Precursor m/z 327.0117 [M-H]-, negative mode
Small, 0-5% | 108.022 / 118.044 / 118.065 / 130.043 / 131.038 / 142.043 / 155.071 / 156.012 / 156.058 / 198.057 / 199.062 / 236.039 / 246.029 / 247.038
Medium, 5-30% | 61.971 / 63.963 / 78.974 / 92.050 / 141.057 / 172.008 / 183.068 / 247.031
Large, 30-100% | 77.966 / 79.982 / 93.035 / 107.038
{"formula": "C12H12N2O5S2", "fragments": "93.035 C6H5O-; 79.982 H2NO2S-; 77.966 NO2S-", "smiles": "NS(=O)(=O)c1ccc(Oc2ccc(S(N)(=O)=O)cc2)cc1", "instrument": "Bruker timsTOF Pro 2", "collision_energy": "60 eV", "ccs": "182.6"}
